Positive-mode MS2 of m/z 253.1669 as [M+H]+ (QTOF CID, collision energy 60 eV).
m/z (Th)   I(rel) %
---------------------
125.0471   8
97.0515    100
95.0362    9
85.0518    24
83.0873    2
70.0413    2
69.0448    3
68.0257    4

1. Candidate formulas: C9H21FN4O3 (-0.6 ppm), C11H25ClN2O2 (-3.3 ppm), C12H20N4O2 (+4.0 ppm); 7 CHNOPSFCl formulas within 10 ppm
2. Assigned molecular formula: C12H20N4O2
3. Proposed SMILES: CCOCC(=O)Nc1ncn(C2CCCCC2)n1
4. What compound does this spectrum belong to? N-(1-cyclohexyl-1H-1,2,4-triazol-3-yl)-2-ethoxyacetamide
